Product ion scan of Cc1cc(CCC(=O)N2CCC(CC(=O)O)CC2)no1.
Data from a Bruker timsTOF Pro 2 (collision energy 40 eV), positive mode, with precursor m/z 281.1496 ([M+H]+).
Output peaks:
below 5% | 83.050; 96.046
5-30% | 82.067; 126.092; 144.103
above 30% of base peak | 110.061; 138.056
